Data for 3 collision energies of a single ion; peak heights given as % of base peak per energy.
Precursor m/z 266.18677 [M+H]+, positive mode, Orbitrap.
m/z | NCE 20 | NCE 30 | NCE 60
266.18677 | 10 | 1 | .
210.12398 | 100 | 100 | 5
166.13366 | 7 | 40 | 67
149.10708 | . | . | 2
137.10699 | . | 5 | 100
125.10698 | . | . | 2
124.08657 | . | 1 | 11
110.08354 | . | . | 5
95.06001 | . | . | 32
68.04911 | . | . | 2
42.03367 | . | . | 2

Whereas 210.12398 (C10H16N3O2+) is the most intense fragment under gentle conditions, 137.10699 (C8H13N2+) prevails under harsh ones.
Fragments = 210.12398 C10H16N3O2+, 166.13366 C9H16N3+, 137.10699 C8H13N2+, 124.08657 C6H10N3+, 95.06001 C5H7N2+
Formula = C14H23N3O2
Smiles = CC(C)c1n[nH]c2c1CN(C(=O)OC(C)(C)C)CC2
